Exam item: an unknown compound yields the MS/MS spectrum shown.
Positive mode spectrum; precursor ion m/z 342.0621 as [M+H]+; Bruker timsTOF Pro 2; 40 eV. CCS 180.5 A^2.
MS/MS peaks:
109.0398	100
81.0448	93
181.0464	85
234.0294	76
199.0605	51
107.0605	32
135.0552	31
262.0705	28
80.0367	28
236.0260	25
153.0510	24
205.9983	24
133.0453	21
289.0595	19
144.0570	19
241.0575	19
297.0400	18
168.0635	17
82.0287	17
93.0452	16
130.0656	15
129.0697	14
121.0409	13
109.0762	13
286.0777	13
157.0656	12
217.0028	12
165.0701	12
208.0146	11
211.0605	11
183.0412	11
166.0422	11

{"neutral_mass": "341.0543", "precursor_ion": "C15H12ClF3N3O+", "formula": "C15H11ClF3N3O", "groups": "amide; benzene ring; trifluoromethyl; aryl chloride", "smiles": "O=C(NC1(c2cc(C(F)(F)F)ccc2Cl)CC1)c1ccnnc1"}
